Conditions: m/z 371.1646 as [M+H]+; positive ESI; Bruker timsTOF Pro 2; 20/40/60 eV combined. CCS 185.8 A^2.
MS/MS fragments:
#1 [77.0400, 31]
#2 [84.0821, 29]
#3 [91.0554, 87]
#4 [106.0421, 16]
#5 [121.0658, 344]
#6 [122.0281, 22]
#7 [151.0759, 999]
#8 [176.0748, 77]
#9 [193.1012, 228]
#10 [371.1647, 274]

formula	C17H26N2O5S
smiles	CCS(=O)(=O)N1CCC(NC(=O)Cc2ccc(OC)cc2OC)CC1
name	2-(2,4-dimethoxyphenyl)-N-[1-(ethanesulfonyl)piperidin-4-yl]acetamide
